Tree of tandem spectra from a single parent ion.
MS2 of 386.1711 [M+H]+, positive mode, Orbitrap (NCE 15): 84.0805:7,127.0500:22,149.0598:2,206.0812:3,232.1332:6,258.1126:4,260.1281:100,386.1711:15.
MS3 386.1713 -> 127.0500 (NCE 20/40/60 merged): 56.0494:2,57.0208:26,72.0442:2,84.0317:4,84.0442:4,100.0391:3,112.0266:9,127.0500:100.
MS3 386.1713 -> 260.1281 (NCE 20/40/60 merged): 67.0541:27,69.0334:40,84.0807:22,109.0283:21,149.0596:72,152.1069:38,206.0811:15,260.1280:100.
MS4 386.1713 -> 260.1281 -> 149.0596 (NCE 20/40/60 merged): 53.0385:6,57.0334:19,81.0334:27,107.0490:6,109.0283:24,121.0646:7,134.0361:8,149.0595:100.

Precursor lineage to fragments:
C20H24N3O5+ -(C15H17NO3)-> C5H7N2O2+
C20H24N3O5+ -(C5H6N2O2)-> C15H18NO3+ -(C6H9NO)-> C9H9O2+
Which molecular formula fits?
C20H23N3O5
Resolved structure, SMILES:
COc1cnc(OC2CCN(C(=O)C3Oc4ccccc4OC3C)CC2)nc1
